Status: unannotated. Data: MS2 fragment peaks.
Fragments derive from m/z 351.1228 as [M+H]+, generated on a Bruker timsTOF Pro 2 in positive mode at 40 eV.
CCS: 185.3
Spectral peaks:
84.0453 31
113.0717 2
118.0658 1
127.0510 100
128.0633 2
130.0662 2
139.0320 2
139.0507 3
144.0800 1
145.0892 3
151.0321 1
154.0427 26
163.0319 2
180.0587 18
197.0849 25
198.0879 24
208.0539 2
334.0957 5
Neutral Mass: 350.1146
Fragments: 154.0427 C8H9ClN+, 127.0510 C5H7N2O2+, 84.0453 C4H6NO+
Formula: C16H19ClN4O3
Groups: amide; imide; secondary amine; urea; benzene ring; piperazine; aryl chloride
Smiles: O=C1CCN(CC(=O)N2CCNCC2c2cccc(Cl)c2)C(=O)N1
